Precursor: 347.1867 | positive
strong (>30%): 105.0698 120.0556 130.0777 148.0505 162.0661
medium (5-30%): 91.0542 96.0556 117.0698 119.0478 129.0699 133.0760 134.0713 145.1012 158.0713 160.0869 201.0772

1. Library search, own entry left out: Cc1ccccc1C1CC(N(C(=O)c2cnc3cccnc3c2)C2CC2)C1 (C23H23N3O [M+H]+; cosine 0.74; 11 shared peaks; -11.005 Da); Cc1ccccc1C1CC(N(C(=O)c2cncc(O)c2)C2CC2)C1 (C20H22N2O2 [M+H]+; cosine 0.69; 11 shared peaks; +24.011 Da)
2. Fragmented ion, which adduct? [M+H]+
3. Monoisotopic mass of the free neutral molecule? 346.1794
4. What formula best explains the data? C21H22N4O
5. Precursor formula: C21H23N4O+
6. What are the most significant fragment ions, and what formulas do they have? 201.0772 C10H9N4O+; 148.0505 C7H6N3O+; 130.0777 C10H10+; 120.0556 C6H6N3+; 119.0478 C6H5N3+; 117.0698 C9H9+; 105.0698 C8H9+; 91.0542 C7H7+
7. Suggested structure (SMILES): Cc1ccccc1C1CC(N(C(=O)c2cnc3nccn3c2)C2CC2)C1
8. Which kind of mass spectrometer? Orbitrap ID-X
9. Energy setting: NCE 60
